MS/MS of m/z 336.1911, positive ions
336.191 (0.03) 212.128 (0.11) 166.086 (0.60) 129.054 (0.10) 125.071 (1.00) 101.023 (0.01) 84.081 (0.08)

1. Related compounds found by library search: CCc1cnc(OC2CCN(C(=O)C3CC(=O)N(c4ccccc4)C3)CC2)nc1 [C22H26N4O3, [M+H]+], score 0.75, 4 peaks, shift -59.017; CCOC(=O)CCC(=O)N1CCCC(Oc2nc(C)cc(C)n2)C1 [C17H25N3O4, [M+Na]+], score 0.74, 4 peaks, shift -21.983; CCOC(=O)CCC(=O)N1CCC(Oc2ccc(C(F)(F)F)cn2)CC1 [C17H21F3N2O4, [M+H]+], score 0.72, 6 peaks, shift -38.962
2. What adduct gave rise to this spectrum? [M+H]+
3. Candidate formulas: C15H27F2N3OS (-1.4 ppm), C17H25N3O4 (-2.0 ppm), C17H28ClF2NO (+3.2 ppm); 12 CHNOPSFCl formulas within 5 ppm
4. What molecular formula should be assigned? C17H25N3O4
5. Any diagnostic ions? 84.081 = tetrahydropyridinium (piperidine type)
6. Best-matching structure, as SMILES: CCOC(=O)CCC(=O)N1CCC(Oc2cc(C)nc(C)n2)CC1
7. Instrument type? Orbitrap ID-X
8. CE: NCE 20%
